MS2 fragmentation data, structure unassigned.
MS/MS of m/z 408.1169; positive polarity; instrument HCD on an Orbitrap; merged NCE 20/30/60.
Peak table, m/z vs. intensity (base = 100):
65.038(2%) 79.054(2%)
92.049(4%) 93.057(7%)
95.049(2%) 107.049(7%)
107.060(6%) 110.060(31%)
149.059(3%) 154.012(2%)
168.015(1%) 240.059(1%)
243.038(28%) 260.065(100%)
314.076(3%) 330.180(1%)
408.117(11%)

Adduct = [M+H]+
Precursor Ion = C22H19FN3O2S+
Formula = C22H18FN3O2S
Rdbe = 15
Groups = amide; benzene ring; pyridine; thiazole; aryl fluoride
Smiles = O=C(CCOc1ccccc1)N(Cc1ccccn1)c1nc2c(F)cccc2s1
